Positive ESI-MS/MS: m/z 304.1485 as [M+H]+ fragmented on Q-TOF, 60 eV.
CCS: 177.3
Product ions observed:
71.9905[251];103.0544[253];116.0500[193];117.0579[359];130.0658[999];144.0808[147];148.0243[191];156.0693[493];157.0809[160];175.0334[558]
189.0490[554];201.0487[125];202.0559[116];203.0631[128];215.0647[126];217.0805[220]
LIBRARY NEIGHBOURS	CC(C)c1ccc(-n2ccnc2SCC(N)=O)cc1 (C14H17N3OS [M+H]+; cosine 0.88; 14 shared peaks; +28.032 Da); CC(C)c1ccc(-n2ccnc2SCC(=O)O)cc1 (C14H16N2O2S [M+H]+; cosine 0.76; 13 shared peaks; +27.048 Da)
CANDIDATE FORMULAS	C12H24ClF2NO3 (-0.2 ppm), C16H21N3OS (+2.3 ppm), C10H23F2N3O3S (-5.3 ppm); 29 CHNOPSFCl formulas within 10 ppm
FORMULA	C16H21N3OS
FRAGMENTS	217.0805 C12H13N2S+, 215.0647 C12H11N2S+, 203.0631 C11H11N2S+, 201.0487 C11H9N2S+, 189.0490 C10H9N2S+, 175.0334 C9H7N2S+, 103.0544 C8H7+, 71.9905 C2H2NS+
SMILES	c1cc(C(C)C)ccc1-n1ccnc1SCC(=O)NCC
NAME	N-ethyl-2-({1-[4-(propan-2-yl)phenyl]-1H-imidazol-2-yl}sulfanyl)acetamide
